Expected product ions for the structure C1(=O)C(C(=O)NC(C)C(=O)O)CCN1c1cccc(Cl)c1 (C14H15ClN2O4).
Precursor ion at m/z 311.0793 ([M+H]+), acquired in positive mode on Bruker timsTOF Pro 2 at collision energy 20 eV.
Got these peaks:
No.	m/z (Th)	height %
1	194.0375	8
2	222.0328	17
3	265.0746	100
4	311.0783	3
